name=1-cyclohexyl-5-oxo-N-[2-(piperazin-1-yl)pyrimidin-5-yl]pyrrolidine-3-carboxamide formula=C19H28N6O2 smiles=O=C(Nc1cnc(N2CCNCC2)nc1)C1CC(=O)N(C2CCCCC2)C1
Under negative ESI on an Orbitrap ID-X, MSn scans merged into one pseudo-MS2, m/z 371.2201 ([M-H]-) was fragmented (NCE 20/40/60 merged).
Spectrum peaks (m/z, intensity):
30-100%	371.2198	260.1151	232.1203	178.1096	152.1079
5-30%	267.0882	187.0624	180.1024	175.0625	162.0547	134.0598	133.0520	121.0520	108.0441	107.0490	67.0301
0-5%	202.1096	135.0312	41.9983
